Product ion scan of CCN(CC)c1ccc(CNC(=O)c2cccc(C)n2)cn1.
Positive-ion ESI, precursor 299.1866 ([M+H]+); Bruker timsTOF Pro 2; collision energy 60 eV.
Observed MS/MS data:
(107.0607 100.0%), (150.0667 95.5%), (178.0976 47.3%), (150.1031 46.0%), (93.0574 43.0%), (162.0664 38.3%), (135.0921 37.8%), (94.0652 35.8%).
CCS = 181.5
